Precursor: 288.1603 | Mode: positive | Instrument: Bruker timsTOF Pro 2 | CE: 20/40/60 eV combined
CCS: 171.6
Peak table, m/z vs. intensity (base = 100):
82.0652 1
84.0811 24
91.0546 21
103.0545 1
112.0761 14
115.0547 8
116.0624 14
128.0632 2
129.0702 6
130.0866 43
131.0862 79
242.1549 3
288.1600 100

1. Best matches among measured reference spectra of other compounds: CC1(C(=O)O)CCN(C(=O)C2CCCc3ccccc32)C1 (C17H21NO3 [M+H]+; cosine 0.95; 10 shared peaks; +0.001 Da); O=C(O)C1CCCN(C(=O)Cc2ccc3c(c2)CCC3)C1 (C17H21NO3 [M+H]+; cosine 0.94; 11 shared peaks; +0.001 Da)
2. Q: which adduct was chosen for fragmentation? [M+H]+
3. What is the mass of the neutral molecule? 287.1521
4. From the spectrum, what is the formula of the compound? C17H21NO3
5. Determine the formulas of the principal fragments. 131.0862 C10H11+, 130.0866 C6H12NO2+, 84.0811 C5H10N+
6. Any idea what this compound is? 1-[2-(2,3-dihydro-1H-inden-5-yl)acetyl]-3-methylpyrrolidine-3-carboxylic acid
7. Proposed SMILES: CC1(C(=O)O)CCN(C(=O)Cc2ccc3c(c2)CCC3)C1
